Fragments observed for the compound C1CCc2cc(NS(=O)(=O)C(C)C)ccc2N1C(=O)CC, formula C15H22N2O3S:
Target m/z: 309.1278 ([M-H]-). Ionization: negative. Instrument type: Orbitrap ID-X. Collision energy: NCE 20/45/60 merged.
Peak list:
MAJOR	202.110 [C12H14N2O-]	203.118 [C12H15N2O-]	309.127 [C15H21N2O3S-]
MODERATE	173.071 [C10H9N2O-]
MINOR	130.066 [C9H8N-]	201.103 [C12H13N2O-]
